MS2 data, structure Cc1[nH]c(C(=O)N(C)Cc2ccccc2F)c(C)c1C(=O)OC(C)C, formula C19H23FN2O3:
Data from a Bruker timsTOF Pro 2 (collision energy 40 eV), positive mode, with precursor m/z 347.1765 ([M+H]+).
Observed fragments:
- 83.029 <3%>
- 109.045 <100%>
- 120.045 <2%>
- 122.060 <4%>
- 140.088 <6%>
- 148.040 <2%>
- 166.050 <72%>
- 208.097 <4%>
